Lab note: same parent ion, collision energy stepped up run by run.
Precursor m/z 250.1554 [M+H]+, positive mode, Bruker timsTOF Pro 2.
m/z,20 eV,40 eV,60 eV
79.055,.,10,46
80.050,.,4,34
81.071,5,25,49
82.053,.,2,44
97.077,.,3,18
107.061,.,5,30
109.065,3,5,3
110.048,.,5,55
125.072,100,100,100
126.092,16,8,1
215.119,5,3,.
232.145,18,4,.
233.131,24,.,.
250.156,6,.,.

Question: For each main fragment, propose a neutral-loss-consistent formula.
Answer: 233.131 C13H17N2O2+, 232.145 C13H18N3O+, 126.092 C7H12NO+, 125.072 C6H9N2O+, 110.048 C5H6N2O+, 107.061 C6H7N2+, 97.077 C5H9N2+, 82.053 C4H6N2+
Question: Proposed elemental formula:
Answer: C13H19N3O2
Question: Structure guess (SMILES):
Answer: Cn1cccc(NC(=O)C2CCCC(N)C2)c1=O
